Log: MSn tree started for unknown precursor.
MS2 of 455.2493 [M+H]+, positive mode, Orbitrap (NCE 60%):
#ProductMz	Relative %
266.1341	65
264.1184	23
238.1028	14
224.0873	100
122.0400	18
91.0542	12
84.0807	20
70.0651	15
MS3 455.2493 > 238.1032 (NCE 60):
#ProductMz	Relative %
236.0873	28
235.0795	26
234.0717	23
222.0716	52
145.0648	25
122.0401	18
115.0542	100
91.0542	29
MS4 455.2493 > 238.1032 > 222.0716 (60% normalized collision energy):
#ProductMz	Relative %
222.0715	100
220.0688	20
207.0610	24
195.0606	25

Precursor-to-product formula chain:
C30H32FN2O+ -(C14H19NO)-> C16H13FN+ -(CH4)-> C15H9FN+
Formula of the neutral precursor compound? C30H31FN2O. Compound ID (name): Siramesine. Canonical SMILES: Fc1ccc(-n2cc(CCCCN3CCC4(CC3)OCc3ccccc34)c3ccccc32)cc1.
